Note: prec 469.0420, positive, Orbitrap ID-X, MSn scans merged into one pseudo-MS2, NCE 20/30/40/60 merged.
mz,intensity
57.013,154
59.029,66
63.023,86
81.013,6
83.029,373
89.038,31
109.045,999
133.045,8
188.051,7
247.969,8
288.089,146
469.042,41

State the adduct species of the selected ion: [M+H]+
Neutral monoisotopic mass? 468.0346
Suggest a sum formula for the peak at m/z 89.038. C7H5+
Any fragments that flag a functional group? 109.045 = fluorobenzyl
Proposed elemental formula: C20H14BrFN6O2
IHD? 16
Functional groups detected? benzene ring, imidazole, pyrimidine, aryl fluoride, aryl bromide
Candidate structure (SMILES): Cn1c(=O)[nH]c(=O)c2c1n1c(-c3ccc(Br)cc3)nnc1n2Cc1ccc(F)cc1
